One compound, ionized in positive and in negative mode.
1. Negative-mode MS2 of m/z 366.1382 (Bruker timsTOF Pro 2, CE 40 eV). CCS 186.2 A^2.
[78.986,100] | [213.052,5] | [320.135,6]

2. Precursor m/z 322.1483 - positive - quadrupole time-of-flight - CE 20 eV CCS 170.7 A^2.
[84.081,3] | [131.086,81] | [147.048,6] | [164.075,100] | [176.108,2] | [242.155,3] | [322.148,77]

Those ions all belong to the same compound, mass 321.1400 from 366.1382 as [M+HCOO]-, 321.1410 from 322.1483 as [M+H]+.
Question: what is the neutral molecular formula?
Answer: C17H23NO3S
Question: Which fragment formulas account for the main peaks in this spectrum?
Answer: from the [M+H]+ precursor, 242.155 C16H20NO+, 164.075 C6H14NO2S+, 147.048 C6H11O2S+, 131.086 C10H11+, 84.081 C5H10N+
Question: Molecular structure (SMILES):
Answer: CS(=O)(=O)CC1(CNC(=O)C2CCCc3ccccc32)CC1
